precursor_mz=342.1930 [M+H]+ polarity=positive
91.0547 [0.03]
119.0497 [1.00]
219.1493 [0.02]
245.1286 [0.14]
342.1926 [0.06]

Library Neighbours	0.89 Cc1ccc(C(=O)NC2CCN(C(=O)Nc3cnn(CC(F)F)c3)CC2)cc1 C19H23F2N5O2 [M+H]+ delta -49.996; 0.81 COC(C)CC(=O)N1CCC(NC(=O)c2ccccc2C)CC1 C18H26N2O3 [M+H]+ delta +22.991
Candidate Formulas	C13H26F3N5S (-1.1 ppm), C18H23N5O2 (+1.6 ppm), C15H24FN5O3 (-1.7 ppm), C13H24ClN9 (+4.1 ppm), C15H33ClNO3P (-8.6 ppm); 32 CHNOPSFCl formulas within 10 ppm
Formula	C18H23N5O2
Precursor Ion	C18H24N5O2+
Rdbe	10
Smiles	Cc1ccccc1C(=O)NC1CCN(C(=O)Nc2cnn(C)c2)CC1
Instrument	Bruker timsTOF Pro 2
Collision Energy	20 eV
Ccs	185.5
